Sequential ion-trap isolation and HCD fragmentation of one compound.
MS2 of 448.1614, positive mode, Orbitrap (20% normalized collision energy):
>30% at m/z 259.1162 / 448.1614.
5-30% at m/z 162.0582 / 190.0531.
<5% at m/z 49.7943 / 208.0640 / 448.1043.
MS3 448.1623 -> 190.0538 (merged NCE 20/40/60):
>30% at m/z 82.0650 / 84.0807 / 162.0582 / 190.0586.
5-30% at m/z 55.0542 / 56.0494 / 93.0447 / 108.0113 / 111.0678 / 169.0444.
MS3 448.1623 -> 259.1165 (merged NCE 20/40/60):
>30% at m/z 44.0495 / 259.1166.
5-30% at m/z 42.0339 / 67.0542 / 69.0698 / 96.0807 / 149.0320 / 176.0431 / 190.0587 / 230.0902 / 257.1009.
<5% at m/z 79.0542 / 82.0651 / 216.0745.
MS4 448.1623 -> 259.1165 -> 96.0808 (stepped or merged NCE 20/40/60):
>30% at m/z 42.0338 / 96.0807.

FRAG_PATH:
C18H25F3N5O3S+ -(C7H11NO3S)-> C11H14F3N4+ -(C5H4F3N3)-> C6H10N+
- Fragmented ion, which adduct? [M+H]+
- State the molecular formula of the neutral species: C18H24F3N5O3S
- Please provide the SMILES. CS(=O)(=O)N1CCC(C(=O)N2CC3CN(c4nccc(C(F)(F)F)n4)CC3C2)CC1
